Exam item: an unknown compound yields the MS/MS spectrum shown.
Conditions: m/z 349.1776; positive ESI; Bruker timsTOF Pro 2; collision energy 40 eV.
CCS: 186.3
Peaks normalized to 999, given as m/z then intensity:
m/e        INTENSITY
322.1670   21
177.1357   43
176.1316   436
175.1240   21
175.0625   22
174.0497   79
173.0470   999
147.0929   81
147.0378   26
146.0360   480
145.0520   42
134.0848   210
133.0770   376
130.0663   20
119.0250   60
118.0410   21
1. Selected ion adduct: [M+H]+
2. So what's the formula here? C19H20N6O
3. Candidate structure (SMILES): CC1CN(C)c2ccccc2N(C(=O)c2ccc(-n3cncn3)nc2)C1
